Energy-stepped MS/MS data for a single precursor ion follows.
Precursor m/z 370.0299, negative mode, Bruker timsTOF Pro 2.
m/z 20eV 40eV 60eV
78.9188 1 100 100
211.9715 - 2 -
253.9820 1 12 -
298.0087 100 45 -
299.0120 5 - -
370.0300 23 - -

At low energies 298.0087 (C12H13BrNO3-) dominates the spectrum; 78.9188 (Br-) does so at high energies.
{"adduct": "[M-H]-", "fragments": "298.0087 C12H13BrNO3-, 253.9820 C10H9BrNO2-, 78.9188 Br-", "formula": "C15H18BrNO5", "smiles": "c1(Br)cccc(CN(CCC(=O)O)C(=O)C2COCCO2)c1"}
